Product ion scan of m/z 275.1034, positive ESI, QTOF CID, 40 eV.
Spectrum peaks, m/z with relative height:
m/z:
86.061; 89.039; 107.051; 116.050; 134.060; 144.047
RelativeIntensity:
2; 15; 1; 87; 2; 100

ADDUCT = [M+H]+
NEUTRAL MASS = 274.0954
FORMULA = C14H14N2O4
GROUPS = carboxylic acid; amide; nitrile; benzene ring; morpholine
SMILES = N#CCc1cccc(C(=O)N2CCOCC2C(=O)O)c1
